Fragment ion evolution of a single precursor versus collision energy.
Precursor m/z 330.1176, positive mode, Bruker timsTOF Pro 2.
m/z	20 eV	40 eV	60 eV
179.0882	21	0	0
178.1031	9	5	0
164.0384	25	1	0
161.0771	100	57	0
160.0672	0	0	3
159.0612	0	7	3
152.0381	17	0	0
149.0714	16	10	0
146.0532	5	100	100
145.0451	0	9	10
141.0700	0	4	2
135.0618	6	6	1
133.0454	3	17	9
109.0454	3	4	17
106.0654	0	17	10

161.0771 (C11H10F+) is most intense at low collision energy but is overtaken by 146.0532 (C10H7F+) at high collision energy.
ADDUCT: [M+H]+
FRAGMENTS: 164.0384 C5H10NO3S+; 161.0771 C11H10F+; 152.0381 C4H10NO3S+; 146.0532 C10H7F+; 133.0454 C9H6F+; 109.0454 C7H6F+; 106.0654 C7H8N+
FORMULA: C15H20FNO4S
SMILES: CCS(=O)(=O)CC(=O)NCC1CCOC1c1ccc(F)cc1
